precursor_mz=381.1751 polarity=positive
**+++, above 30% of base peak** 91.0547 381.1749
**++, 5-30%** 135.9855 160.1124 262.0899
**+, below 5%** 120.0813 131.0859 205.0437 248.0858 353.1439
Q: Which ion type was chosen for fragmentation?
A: [M+H]+
Q: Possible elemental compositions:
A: C21H24N4OS (+1.9 ppm), C12H25ClN8O4 (-2.4 ppm), C18H34ClO2PS (-7.2 ppm), C12H23F2N8O2P (+7.5 ppm); 86 CHNOPSFCl formulas within 10 ppm
Q: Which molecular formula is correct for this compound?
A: C21H24N4OS
Q: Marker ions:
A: 91.0547 = benzyl/tropylium
Q: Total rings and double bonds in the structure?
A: 12
Q: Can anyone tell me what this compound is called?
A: 5-[4-(1-benzylpyrrolidin-3-yl)piperazine-1-carbonyl]thiophene-3-carbonitrile
Q: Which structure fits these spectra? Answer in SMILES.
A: N#Cc1csc(C(=O)N2CCN(C3CCN(Cc4ccccc4)C3)CC2)c1
Q: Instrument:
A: Bruker timsTOF Pro 2
Q: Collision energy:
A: stepped 20/40/60 eV
Q: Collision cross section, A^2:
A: 204.1
